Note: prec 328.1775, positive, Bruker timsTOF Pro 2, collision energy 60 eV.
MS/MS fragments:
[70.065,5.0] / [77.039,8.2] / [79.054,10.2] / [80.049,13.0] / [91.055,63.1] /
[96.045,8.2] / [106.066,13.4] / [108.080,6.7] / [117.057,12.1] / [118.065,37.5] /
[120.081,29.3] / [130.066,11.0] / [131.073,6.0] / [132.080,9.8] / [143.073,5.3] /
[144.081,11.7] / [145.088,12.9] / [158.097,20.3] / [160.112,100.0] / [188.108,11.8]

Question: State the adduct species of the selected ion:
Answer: [M+H]+
Question: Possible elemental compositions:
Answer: C17H21N5O2 (+2.1 ppm), C16H26ClN3O2 (-3.5 ppm), C14H27F2NO3S (+6.9 ppm), C13H27ClFN3O3 (-7.0 ppm), C15H20F3N5 (+9.6 ppm); 30 CHNOPSFCl formulas within 10 ppm
Question: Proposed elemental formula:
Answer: C17H21N5O2
Question: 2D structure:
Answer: CC(=O)NCc1cn(C2CCCN(c3ccc(C)cc3)C2=O)nn1
